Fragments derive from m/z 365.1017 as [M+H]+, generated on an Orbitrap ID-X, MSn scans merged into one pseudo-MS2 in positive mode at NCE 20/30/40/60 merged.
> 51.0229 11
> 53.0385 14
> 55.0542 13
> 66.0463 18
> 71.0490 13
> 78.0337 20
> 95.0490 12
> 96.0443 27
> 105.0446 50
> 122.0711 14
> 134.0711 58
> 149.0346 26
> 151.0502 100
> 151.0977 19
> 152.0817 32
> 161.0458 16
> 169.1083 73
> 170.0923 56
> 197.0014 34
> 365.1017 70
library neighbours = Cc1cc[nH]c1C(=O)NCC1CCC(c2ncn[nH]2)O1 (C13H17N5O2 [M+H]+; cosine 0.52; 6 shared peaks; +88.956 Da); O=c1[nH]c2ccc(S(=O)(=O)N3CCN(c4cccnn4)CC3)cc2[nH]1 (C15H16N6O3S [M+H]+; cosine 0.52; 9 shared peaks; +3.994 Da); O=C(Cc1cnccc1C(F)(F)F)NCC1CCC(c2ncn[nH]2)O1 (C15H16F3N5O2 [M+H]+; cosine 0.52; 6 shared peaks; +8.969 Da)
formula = C14H16N6O4S
fragments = 169.1083 C7H13N4O+; 134.0711 C7H8N3+; 105.0446 C6H5N2+
smiles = O=c1[nH]c2ccc(S(=O)(=O)NCc3nc(C4CCCO4)n[nH]3)cc2[nH]1
